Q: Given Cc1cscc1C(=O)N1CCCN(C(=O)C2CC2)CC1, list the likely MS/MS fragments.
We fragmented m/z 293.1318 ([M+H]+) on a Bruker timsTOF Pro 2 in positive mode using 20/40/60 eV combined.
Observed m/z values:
> peak 97.0118 I=12
> peak 125.0064 I=100
> peak 225.1066 I=12
> peak 293.1323 I=17
Ion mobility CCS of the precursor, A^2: 161.5
